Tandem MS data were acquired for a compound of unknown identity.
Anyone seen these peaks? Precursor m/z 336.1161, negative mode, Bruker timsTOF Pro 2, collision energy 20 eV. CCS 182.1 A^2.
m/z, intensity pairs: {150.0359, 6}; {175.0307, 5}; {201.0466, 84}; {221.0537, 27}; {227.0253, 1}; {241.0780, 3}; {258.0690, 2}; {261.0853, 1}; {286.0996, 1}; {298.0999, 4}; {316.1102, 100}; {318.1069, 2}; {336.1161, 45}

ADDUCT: [M-H]-
NEUTRAL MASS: 337.1238
FRAGMENTS: 316.1102 C16H15FN3O3-, 298.0999 C16H13FN3O2-, 221.0537 C11H7F2N2O-, 201.0466 C11H6FN2O-
FORMULA: C16H17F2N3O3
RDBE: 9
SMILES: CC(CO)N(C)C(=O)Nc1ccnc(Oc2ccc(F)cc2F)c1
NAME: 1-[2-(2,4-difluorophenoxy)pyridin-4-yl]-3-[(2R)-1-hydroxypropan-2-yl]-3-methylurea
